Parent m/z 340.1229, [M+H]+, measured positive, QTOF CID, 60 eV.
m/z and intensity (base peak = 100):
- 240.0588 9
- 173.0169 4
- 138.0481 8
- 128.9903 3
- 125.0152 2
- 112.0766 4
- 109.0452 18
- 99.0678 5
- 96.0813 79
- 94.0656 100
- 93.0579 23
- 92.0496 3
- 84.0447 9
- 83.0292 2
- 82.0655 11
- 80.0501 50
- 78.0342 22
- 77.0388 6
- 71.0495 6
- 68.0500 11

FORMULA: C16H19ClFN3O2
SMILES: COC1CC(c2ncc[nH]2)N(CCOc2ccc(F)cc2Cl)C1
